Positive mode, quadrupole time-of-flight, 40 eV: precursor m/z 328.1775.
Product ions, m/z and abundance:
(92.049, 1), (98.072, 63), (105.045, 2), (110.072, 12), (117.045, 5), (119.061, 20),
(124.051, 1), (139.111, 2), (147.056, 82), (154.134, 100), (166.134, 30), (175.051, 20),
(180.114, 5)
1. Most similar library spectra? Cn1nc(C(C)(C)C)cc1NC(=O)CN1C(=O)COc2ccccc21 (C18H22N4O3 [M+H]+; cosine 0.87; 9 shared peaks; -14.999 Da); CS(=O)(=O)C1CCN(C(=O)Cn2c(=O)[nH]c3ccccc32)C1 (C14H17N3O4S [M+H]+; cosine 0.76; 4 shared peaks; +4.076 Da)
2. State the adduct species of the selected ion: [M+H]+
3. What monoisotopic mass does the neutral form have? 327.1695
4. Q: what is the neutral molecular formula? C17H21N5O2
5. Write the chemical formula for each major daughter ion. 166.134 C9H16N3+; 154.134 C8H16N3+; 147.056 C8H7N2O+; 119.061 C7H7N2+; 98.072 C4H8N3+
6. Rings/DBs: 10
7. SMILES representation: Cc1ccn(CC(=O)Nc2cc(C(C)(C)C)nn2C)c(=O)c1C#N
8. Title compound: N-(3-tert-butyl-1-methyl-1H-pyrazol-5-yl)-2-(3-cyano-4-methyl-2-oxo-1,2-dihydropyridin-1-yl)acetamide
